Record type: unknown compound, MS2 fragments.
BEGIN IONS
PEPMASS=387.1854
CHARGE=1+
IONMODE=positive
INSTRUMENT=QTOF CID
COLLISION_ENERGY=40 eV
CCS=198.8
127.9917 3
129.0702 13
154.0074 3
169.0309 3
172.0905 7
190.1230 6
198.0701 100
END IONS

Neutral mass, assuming [M+H]+: 387.1854 - 1.0073 = 386.1781 Da.
Taking C20H26N4O2S from the 91 candidates at 10 ppm (+1.2 ppm error, RDBE 10).
Interpreting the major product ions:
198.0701 C8H12N3OS+, loss of C12H15NO
190.1230 C12H16NO+, loss of C8H11N3OS
172.0905 C7H14N3S+, loss of C13H13NO2
129.0702 C10H9+, loss of C10H18N4O2S
Cleaved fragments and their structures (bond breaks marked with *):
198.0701 *C(=O)Nc1nnc(C(CC)CC)s1
190.1230 *N1CCOC2(CCc3ccccc32)C1
172.0905 *Nc1nnc(C(CC)CC)s1
129.0702 *CC1(*)CCc2ccccc21
Annotation: CCC(CC)c1nnc(NC(=O)N2CCOC3(CCc4ccccc43)C2)s1, C20H26N4O2S
